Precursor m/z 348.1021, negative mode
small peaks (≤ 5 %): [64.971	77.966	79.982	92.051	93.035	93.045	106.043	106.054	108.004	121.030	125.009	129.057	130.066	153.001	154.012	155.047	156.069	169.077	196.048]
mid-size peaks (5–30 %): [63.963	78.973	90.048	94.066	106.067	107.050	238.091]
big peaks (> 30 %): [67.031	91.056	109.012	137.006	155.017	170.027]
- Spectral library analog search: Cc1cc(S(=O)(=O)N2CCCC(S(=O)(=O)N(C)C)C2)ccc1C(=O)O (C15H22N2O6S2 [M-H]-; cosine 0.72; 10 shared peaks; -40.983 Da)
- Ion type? [M-H]-
- Formula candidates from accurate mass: C16H19N3O4S (-0.7 ppm), C16H22ClF2NOS (+4.3 ppm), C13H21Cl2N5O2 (+6.1 ppm), C11H16F5N3O4 (+9.4 ppm); 88 CHNOPSFCl formulas within 10 ppm
- Provide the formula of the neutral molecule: C16H19N3O4S
- Which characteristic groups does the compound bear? carboxylic acid; sulfonamide; benzene ring; piperidine; pyrazole
- Proposed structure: O=S(=O)(c1ccccc1C)N1CCCC(n2cc(C(=O)O)cn2)C1
- Which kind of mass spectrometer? Bruker timsTOF Pro 2
- Energy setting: 60 eV
- Collision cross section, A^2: 176.4
